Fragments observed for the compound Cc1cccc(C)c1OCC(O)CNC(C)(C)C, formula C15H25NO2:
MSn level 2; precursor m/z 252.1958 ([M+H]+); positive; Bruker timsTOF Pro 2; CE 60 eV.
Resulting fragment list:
77.0384 999
79.0541 693
91.0539 282
103.0541 522
105.0701 930
115.0541 124
117.0697 75
131.0493 81
Collision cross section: 160.0
